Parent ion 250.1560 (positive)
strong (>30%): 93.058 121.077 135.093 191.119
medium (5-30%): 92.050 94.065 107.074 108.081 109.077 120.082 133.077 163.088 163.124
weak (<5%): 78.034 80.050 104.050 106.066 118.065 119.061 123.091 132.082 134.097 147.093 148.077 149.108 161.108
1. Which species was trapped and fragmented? [M+H]+
2. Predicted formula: C13H19N3O2
3. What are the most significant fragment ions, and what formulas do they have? 191.119 C11H15N2O+, 163.124 C10H15N2+, 135.093 C8H11N2+, 133.077 C8H9N2+, 121.077 C7H9N2+, 108.081 C7H10N+, 94.065 C6H8N+, 93.058 C6H7N+
4. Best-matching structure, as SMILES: Cc1cc(N2CCCC(O)(CC(N)=O)C2)ccn1
5. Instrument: Bruker timsTOF Pro 2
6. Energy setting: 60 eV
